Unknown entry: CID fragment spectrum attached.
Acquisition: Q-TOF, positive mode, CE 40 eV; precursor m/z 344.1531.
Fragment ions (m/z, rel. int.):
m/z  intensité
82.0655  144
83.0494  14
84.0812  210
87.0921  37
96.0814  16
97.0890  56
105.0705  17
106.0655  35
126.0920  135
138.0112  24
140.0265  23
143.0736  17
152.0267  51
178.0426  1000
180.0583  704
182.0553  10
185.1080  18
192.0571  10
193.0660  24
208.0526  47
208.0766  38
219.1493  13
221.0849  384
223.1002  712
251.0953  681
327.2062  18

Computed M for [M+H]+: 344.1531 - 1.0073 = 343.1458
At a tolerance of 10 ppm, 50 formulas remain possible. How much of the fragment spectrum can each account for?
C19H22ClN3O +2.0 ppm, 99%
C17H21N5OS -2.5 ppm, 99%
C18H22N3O2P +2.5 ppm, 99%
C17H18FN5O2 +4.0 ppm, 100%
C20H17N5O +7.3 ppm, 99%
Fragment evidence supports C19H22ClN3O and C17H18FN5O2 equally; accepted formula C19H22ClN3O at +2.0 ppm with RDBE 10.
Product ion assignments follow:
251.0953 C13H16ClN2O+, loss of C6H7N
223.1002 C12H16ClN2+, loss of C7H7NO
221.0849 C12H14ClN2+, loss of C7H9NO
180.0583 C10H11ClN+, loss of C9H12N2O
178.0426 C10H9ClN+, loss of C9H14N2O
84.0812 C5H10N+, loss of C14H13ClN2O; tetrahydropyridinium (piperidine type)
82.0655 C5H8N+, loss of C14H15ClN2O
Annotated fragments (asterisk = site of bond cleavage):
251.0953 *CN(C)C1CCCN(c2ccccc2Cl)C1=O
Conclusion: 1-(2-chlorophenyl)-3-{methyl[2-(pyridin-2-yl)ethyl]amino}piperidin-2-one, C19H22ClN3O, CN(CCc1ccccn1)C1CCCN(c2ccccc2Cl)C1=O.
